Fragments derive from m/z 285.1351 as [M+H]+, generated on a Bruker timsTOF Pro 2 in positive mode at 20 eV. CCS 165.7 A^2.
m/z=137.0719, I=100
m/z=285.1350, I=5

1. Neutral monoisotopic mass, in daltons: 284.1273
2. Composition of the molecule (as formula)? C15H16N4O2
3. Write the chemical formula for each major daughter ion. 137.0719 C7H9N2O+
4. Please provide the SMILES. c1c(C(=O)N2CC(=O)Nc3ccccc32)n[nH]c1C(C)C
